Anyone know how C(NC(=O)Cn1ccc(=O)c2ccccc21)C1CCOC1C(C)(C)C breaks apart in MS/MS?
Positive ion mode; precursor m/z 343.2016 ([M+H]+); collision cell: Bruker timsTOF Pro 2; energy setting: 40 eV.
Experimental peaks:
# Abundant
158.060 343.202 146.060
# Less abundant
203.082 215.082 186.055 243.112
# Low abundance
81.070 325.191 156.139 273.123 123.117 257.128
Ion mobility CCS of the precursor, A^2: 184.4
